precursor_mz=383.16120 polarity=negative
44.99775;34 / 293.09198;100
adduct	[M+HCOO]-
neutral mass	338.1630
formula	C20H22N2O3
fragments	293.09198 C17H13N2O3-
smiles	CC(=O)N1CCc2ccc(NC(=O)c3ccc(OC(C)C)cc3)cc21
name	N-(1-acetyl-2,3-dihydro-1H-indol-6-yl)-4-(propan-2-yloxy)benzamide
instrument	Orbitrap ID-X
collision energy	60% (normalized)
